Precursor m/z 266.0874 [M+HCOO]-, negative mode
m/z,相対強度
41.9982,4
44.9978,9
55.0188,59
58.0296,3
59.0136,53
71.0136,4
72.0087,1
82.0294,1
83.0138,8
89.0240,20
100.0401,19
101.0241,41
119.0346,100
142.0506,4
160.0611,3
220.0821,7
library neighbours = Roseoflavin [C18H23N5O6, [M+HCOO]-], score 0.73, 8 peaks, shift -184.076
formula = C8H15NO6
diagnostic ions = 59.0136 = acetate or sugar cross-ring ion; 41.9982 = cyanate
rdbe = 2
class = Carbohydrates and carbohydrate conjugates
groups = amide, alcohol
smiles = CC(=O)NC1C(O)OC(CO)C(O)C1O
reported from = Homo sapiens, Escherichia coli, Caenorhabditis elegans
instrument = Orbitrap ID-X, MSn scans merged into one pseudo-MS2
collision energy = NCE 15/20/40/60 merged
